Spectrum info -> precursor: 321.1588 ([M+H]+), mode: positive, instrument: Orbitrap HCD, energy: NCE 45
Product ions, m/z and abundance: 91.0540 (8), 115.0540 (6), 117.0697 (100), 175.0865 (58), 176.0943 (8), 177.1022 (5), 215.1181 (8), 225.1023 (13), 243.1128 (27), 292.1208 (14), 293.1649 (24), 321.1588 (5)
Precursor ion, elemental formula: C20H21N2O2+
Main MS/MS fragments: 293.1649 C19H21N2O+; 292.1208 C18H16N2O2+; 243.1128 C14H15N2O2+; 175.0865 C10H11N2O+; 117.0697 C9H9+
What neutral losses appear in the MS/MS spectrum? CO (carbon monoxide) to 293.1649, C6H6 (benzene) to 243.1128
Formula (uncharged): C20H20N2O2
What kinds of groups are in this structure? amide, lactam, benzene ring
Putative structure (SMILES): C1CCC(=O)N1c1ccc(NC(=O)C2(c3ccccc3)CC2)cc1
